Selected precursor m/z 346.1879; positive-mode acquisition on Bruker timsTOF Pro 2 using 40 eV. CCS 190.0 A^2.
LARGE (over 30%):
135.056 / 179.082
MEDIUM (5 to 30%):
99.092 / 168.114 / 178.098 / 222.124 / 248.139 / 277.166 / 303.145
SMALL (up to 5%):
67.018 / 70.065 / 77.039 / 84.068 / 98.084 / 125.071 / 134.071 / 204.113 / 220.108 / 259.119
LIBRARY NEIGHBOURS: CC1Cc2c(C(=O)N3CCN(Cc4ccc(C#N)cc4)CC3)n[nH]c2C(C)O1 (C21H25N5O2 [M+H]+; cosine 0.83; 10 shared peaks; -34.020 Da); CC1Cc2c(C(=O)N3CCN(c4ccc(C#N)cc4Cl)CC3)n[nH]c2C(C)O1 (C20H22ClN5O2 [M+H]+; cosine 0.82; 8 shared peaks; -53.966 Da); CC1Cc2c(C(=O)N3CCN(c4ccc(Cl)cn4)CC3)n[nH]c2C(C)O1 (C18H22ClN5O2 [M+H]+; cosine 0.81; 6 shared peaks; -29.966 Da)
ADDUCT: [M+H]+
NEUTRAL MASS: 345.1801
FORMULA: C17H23N5O3
SMILES: CC1Cc2c(C(=O)N3CCN(Cc4ccon4)CC3)n[nH]c2C(C)O1
